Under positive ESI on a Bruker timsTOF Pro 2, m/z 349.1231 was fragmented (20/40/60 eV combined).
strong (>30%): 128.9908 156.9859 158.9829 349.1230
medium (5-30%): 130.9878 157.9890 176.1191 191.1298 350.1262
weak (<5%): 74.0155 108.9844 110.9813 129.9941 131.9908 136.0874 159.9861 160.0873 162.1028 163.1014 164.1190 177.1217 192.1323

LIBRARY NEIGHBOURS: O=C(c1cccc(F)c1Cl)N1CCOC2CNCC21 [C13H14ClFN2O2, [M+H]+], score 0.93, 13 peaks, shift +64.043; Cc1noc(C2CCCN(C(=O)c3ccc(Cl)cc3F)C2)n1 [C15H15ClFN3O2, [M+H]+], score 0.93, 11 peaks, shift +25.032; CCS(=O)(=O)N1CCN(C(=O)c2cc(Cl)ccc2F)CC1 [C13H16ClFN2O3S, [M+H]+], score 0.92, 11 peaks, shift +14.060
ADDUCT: [M+H]+
FORMULA: C17H18ClFN4O
NAME: 1-(3-chloro-5-fluorobenzoyl)-3-(5-cyclopropyl-1H-1,2,4-triazol-3-yl)piperidine
SMILES: O=C(c1cc(F)cc(Cl)c1)N1CCCC(c2n[nH]c(C3CC3)n2)C1
